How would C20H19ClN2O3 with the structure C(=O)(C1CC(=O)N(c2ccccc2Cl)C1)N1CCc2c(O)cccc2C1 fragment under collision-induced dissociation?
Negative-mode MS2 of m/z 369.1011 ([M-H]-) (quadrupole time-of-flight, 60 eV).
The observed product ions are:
tall: m/z 98.025
medium: m/z 96.009 131.038 132.046 146.061 214.051
short: m/z 110.024 143.051 170.062 172.053 197.048 212.072
